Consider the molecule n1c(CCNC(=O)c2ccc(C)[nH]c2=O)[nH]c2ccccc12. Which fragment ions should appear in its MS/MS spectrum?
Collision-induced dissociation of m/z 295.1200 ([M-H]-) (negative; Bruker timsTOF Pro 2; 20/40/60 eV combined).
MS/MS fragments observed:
tall [over 30%]: 131.061 [C8H7N2-] 151.051 [C7H7N2O2-] 160.088 [C9H10N3-] 295.120 [C16H15N4O2-]. medium [5 to 30%]: 108.045 [C6H6NO-] 130.053 [C8H6N2-] 133.040 [C7H5N2O-] 143.061 [C9H7N2-] 186.067 [C10H8N3O-].
Collision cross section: 181.3
